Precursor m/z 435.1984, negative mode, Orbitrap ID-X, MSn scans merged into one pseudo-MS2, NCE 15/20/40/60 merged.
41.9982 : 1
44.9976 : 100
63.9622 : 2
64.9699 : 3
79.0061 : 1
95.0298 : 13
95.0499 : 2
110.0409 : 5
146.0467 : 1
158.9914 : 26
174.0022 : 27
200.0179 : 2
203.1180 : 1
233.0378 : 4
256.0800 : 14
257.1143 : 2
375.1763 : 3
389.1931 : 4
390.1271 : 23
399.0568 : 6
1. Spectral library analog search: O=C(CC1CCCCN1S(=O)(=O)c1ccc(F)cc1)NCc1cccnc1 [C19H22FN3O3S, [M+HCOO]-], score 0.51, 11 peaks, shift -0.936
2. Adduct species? [M+HCOO]-
3. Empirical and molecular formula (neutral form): C18H26N6O4
4. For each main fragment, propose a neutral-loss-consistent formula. 389.1931 C18H25N6O4-, 44.9976 CHO2-
5. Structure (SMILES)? C(C)(C)(C)OC(=O)N1CCCC(C(=O)NCc2nnc3ccc(OC)nn23)C1
